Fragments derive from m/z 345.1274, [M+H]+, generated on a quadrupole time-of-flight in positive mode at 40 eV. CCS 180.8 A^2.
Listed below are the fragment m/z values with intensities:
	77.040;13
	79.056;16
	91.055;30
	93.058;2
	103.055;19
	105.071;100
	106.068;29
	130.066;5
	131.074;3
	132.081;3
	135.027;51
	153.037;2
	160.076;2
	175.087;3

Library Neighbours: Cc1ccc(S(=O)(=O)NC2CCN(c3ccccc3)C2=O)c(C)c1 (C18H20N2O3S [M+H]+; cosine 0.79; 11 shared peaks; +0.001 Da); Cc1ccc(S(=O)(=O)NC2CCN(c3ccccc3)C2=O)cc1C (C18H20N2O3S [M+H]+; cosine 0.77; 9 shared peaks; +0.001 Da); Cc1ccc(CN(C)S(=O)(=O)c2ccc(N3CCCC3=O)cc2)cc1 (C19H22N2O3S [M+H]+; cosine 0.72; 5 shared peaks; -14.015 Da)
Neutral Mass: 344.1195
Formula: C18H20N2O3S
Fragments: 175.087 C10H11N2O+; 131.074 C9H9N+; 130.066 C9H8N+; 105.071 C8H9+; 103.055 C8H7+; 91.055 C7H7+; 79.056 C6H7+; 77.040 C6H5+
Smiles: c1ccccc1N1CCC(NS(=O)(=O)c2ccccc2CC)C1=O
